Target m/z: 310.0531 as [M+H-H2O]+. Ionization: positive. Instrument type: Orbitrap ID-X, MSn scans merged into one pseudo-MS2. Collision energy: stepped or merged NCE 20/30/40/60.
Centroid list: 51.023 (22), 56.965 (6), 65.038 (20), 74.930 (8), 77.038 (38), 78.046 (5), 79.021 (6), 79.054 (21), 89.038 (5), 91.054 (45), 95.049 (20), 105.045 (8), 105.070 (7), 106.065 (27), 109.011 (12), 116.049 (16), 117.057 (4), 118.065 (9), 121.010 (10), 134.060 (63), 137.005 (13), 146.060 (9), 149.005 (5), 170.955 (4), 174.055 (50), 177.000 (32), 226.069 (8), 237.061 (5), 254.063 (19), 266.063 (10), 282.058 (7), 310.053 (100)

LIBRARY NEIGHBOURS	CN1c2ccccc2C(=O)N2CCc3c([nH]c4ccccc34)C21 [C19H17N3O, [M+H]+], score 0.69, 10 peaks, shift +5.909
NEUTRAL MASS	327.0565
CANDIDATE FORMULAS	C17H13NO4S (-0.4 ppm), C12H11ClF5N3 (+0.7 ppm), C9H18Cl2F3N3S (+4.1 ppm), C8H13F4NO8 (-4.1 ppm), C10H10FN7O3S (+4.3 ppm); 43 CHNOPSFCl formulas within 5 ppm
FORMULA	C17H13NO4S
PRECURSOR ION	C17H12NO3S+
FRAGMENTS	177.000 C9H5O2S+, 174.055 C10H8NO2+, 134.060 C8H8NO+, 79.054 C6H7+, 77.038 C6H5+
DIAGNOSTIC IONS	77.038 = phenyl
GROUPS	carboxylic acid, benzene ring, pyridine
SMILES	c1(O)c(Sc2ccccc2C(=O)O)c(=O)n(C)c2ccccc12
NAME	2-[(1,2-Dihydro-4-hydroxy-1-methyl-2-oxo-3-quinolinyl)thio]benzoic acid
